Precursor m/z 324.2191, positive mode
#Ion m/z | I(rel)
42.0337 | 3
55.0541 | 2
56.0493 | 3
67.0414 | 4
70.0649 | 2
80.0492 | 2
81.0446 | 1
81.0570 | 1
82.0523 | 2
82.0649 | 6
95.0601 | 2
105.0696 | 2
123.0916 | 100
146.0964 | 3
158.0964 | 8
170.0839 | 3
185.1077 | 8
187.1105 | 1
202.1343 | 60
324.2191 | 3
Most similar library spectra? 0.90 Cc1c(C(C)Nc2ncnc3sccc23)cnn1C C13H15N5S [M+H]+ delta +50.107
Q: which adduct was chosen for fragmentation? [M+H]+
Formula: C19H25N5
Give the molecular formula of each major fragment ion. 202.1343 C12H16N3+, 185.1077 C12H13N2+, 123.0916 C7H11N2+, 42.0337 C2H4N+
Neutral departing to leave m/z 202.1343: C7H10N2
Q: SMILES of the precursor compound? C(C)(Nc1cnn(-c2cc(C)ccc2C)c1C)c1cc(C)n(C)n1
MS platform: Orbitrap ID-X
CE: NCE 15/20/30/60 merged
